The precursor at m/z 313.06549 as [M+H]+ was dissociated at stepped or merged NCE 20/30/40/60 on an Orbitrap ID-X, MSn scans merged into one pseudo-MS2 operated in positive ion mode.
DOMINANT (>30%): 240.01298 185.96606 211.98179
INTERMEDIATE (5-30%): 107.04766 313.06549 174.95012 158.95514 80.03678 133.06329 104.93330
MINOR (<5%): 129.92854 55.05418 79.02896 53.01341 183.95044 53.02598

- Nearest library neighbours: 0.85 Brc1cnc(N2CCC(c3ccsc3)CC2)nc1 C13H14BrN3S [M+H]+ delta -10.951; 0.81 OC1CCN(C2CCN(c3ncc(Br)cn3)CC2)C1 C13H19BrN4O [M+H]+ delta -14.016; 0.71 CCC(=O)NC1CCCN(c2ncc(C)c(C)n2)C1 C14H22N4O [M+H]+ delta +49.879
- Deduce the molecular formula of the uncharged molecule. C12H17BrN4O
- Can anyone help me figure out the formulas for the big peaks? 240.01298 C9H11BrN3+; 211.98179 C7H7BrN3+; 185.96606 C5H5BrN3+; 158.95514 C4H4BrN2+; 107.04766 C5H5N3+
- Any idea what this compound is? N-[1-(5-bromopyrimidin-2-yl)piperidin-4-yl]-N-methylacetamide
- 2D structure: CC(=O)N(C)C1CCN(c2ncc(Br)cn2)CC1
